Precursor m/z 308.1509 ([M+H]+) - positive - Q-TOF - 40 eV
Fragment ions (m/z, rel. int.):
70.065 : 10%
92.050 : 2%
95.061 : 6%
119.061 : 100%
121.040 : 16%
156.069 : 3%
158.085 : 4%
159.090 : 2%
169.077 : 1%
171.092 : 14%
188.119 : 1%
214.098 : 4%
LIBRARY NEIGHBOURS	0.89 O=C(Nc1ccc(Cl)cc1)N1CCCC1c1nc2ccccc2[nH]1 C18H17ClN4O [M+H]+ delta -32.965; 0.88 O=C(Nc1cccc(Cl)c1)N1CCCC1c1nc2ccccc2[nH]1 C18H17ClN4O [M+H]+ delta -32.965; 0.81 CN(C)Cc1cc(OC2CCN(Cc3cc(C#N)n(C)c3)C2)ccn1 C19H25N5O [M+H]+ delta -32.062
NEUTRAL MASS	307.1433
FORMULA	C17H17N5O
DIAGNOSTIC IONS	70.065 = pyrrolinium (proline/pyrrolidine immonium)
SMILES	O=C(Nc1ccncc1)N1CCCC1c1nc2ccccc2[nH]1
